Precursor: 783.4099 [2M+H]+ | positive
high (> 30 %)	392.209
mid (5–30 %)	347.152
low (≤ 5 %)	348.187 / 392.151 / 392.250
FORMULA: C22H25N5O2
RDBE: 13
SMILES: CN(C)CCN1CC(C(=O)Nc2cccc(-c3nc4ccccc4[nH]3)c2)CC1=O
NAME: N-[3-(1H-1,3-benzodiazol-2-yl)phenyl]-1-[2-(dimethylamino)ethyl]-5-oxopyrrolidine-3-carboxamide
INSTRUMENT: Bruker timsTOF Pro 2
COLLISION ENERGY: 20/40/60 eV combined
CCS: 277.7
